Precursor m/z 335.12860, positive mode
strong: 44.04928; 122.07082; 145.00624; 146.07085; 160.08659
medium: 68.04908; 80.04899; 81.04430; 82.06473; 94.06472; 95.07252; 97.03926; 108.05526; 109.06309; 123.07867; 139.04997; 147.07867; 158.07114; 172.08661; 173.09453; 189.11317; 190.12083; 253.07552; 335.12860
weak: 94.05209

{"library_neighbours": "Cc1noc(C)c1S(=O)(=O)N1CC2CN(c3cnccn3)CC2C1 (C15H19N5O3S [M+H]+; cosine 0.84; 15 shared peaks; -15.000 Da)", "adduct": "[M+H]+", "neutral_mass": "334.1212", "formula": "C14H18N6O2S", "fragments": "160.08659 C9H10N3+, 146.07085 C8H8N3+, 145.00624 C4H5N2O2S+, 122.07082 C6H8N3+, 44.04928 C2H6N+", "groups": "sulfonamide; pyrrolidine; pyrazole", "smiles": "Cn1cc(S(=O)(=O)N2CC3CN(c4cnccn4)CC3C2)cn1", "instrument": "Orbitrap ID-X", "collision_energy": "NCE 45"}
